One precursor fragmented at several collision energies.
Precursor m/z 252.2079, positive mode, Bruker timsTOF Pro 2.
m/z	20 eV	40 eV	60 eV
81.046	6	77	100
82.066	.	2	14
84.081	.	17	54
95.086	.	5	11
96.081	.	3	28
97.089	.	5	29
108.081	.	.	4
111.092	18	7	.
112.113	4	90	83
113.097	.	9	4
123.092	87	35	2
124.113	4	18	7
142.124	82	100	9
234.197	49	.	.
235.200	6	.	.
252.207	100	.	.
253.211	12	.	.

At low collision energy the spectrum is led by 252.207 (C14H26N3O+); at high energy, 81.046 (C4H5N2+) takes over.
ADDUCT: [M+H]+
FRAGMENTS: 234.197 C14H24N3+; 142.124 C8H16NO+; 124.113 C8H14N+; 123.092 C7H11N2+; 112.113 C7H14N+; 111.092 C6H11N2+; 97.089 C6H11N+; 96.081 C6H10N+
FORMULA: C14H25N3O
SMILES: CC(C)n1ccnc1CN1CCCC1C(C)(C)O
